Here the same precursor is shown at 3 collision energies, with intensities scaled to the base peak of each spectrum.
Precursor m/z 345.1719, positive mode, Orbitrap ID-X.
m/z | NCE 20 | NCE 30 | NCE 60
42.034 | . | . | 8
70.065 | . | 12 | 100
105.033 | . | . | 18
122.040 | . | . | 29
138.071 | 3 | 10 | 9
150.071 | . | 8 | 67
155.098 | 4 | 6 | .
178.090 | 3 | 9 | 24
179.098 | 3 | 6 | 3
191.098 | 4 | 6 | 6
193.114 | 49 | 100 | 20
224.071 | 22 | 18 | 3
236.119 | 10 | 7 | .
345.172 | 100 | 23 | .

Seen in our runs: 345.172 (C18H22FN4O2+) tops the low-energy scan, 70.065 (C4H8N+) tops the high-energy scan.
Adduct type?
[M+H]+
Q: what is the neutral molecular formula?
C18H21FN4O2
Exam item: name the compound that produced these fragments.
2-[4-(4-fluorophenyl)-1-piperazinyl]-N'-[1-(2-furyl)ethylidene]acetohydrazide
Annotated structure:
CC(=NNC(=O)CN1CCN(c2ccc(F)cc2)CC1)c1ccco1
